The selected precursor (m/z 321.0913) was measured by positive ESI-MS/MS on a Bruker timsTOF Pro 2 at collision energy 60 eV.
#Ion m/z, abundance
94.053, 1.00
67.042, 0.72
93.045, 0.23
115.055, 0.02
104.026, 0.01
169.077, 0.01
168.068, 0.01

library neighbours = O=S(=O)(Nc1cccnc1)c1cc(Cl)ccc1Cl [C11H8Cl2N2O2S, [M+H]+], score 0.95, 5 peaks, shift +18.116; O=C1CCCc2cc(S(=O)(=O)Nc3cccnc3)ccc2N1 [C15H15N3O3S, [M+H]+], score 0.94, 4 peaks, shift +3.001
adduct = [M+H]+
neutral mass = 320.0831
formula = C15H16N2O4S
smiles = CCCOC(=O)c1ccc(S(=O)(=O)Nc2cccnc2)cc1
